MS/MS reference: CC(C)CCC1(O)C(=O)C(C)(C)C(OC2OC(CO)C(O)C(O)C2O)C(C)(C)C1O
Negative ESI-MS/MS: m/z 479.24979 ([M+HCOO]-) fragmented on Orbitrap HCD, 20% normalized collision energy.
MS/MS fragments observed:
strong (>30%): 44.99802 89.02435 161.04568 179.05603 433.24292 479.24817
medium (5-30%): 101.02444 271.19052
